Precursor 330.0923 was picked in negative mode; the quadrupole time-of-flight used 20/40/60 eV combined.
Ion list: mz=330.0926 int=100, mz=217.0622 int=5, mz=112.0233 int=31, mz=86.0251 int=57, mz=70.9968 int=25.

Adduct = [M-H]-
Candidate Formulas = C16H17N3O3S (+1.6 ppm), C14H14FN7S (-5.9 ppm), C15H20Cl2FN3 (-6.8 ppm), C10H17ClF3N5O2 (-8.2 ppm), C9H18FN3O9 (-9.5 ppm); 65 CHNOPSFCl formulas within 10 ppm
Formula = C16H17N3O3S
Fragments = 217.0622 C11H9N2O3-, 112.0233 C5H6NS-, 86.0251 C3H4NO2-
Groups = amide, carbamate, benzene ring, thiazole
Smiles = Cc1nc(C)c(C(=O)Nc2ccc(CN3CCOC3=O)cc2)s1
